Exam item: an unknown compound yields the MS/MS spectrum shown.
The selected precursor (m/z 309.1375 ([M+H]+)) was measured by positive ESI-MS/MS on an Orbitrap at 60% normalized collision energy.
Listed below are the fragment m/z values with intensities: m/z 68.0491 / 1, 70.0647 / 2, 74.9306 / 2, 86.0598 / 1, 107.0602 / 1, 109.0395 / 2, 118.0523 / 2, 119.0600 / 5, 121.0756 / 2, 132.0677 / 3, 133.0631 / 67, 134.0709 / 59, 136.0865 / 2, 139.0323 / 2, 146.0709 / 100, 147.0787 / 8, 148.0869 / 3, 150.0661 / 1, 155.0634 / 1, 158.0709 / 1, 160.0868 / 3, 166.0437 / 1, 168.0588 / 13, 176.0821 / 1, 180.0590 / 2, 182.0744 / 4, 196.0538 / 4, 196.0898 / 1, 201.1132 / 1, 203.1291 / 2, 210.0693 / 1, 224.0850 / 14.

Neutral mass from [M+H]+: 309.1375 - 1.0073 = 308.1302 Da.
Considering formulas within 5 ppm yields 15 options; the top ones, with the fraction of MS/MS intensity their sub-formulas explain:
C9H21ClN8S +1.2 ppm, 17%
C14H20N4O2S -1.5 ppm, 96%
C11H18F2N4O4 +2.0 ppm, 16%
C12H14F2N8 -2.4 ppm, 82%
Scoring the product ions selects C14H20N4O2S (mass error -1.5 ppm, RDBE 7).
Consistent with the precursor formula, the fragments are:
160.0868 C9H10N3+, loss of C5H11NO2S
147.0787 C8H9N3+, loss of C6H12NO2S
146.0709 C8H8N3+, loss of C6H13NO2S
134.0709 C7H8N3+, loss of C7H13NO2S
133.0631 C7H7N3+, loss of C7H14NO2S
119.0600 C7H7N2+, loss of C7H14N2O2S
Structure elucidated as C1CN(c2nc3ccccc3[nH]2)CCN1S(=O)(=O)CCC; its formula is C14H20N4O2S.
